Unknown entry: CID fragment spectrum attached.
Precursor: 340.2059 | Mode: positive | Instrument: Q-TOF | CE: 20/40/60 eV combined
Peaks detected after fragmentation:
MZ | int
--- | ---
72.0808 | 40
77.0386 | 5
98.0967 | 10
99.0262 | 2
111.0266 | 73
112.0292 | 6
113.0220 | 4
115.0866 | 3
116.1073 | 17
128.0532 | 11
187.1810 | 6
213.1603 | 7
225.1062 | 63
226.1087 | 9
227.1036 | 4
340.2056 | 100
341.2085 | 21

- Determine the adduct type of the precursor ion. [M+H]+
- Molecular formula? C17H29N3O2S
- Output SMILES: CC1CN(C(C)(C)CNC(=O)NCCc2cccs2)CC(C)O1
